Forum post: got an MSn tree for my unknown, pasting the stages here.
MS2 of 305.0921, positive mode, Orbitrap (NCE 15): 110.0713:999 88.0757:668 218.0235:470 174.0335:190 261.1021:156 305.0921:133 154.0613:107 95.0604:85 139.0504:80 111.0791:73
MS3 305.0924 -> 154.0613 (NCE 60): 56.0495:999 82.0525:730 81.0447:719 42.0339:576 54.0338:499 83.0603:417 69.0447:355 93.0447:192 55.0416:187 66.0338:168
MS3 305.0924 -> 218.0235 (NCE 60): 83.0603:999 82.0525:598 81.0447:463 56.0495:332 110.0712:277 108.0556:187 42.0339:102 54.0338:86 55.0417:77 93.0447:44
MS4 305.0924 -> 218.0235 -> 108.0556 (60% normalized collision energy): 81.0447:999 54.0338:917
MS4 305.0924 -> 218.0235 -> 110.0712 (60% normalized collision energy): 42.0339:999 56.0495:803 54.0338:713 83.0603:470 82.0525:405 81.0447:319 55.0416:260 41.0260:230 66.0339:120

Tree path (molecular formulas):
C10H17N4O5S+ -(C4H9NO3S)-> C6H8N3O2+
C10H17N4O5S+ -(C4H9NO)-> C6H8N3O4S+ -(CH2O4S)-> C5H6N3+
C10H17N4O5S+ -(C4H9NO)-> C6H8N3O4S+ -(CO4S)-> C5H8N3+
What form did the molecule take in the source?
[M+H]+
Proposed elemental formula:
C10H16N4O5S
Connectivity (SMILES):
n1ccc(C(NS(=O)(=O)N2CCOCC2)C(=O)O)n1C
